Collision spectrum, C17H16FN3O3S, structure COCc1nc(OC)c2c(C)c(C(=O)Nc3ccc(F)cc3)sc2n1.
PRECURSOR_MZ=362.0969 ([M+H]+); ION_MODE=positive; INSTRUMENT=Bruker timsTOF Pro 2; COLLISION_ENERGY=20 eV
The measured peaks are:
{"mzs": [220.0306,330.0713,332.0689,362.0973], "intensities": [0.14,1.00,0.07,0.56], "ann": ["","C16H13FN3O2S+","","C17H17FN3O3S+"]}
Collision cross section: 187.4
